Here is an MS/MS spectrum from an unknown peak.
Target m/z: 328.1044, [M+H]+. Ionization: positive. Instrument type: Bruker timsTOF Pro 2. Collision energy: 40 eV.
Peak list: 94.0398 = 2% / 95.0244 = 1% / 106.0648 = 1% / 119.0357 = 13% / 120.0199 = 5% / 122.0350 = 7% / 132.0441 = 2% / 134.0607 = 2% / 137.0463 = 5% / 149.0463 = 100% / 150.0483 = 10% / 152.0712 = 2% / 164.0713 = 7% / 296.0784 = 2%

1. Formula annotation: C15H13N5O4
2. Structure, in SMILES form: COC(=O)c1cccc(NC(=O)Cn2[nH]cc3c(=O)ncnc2-3)c1
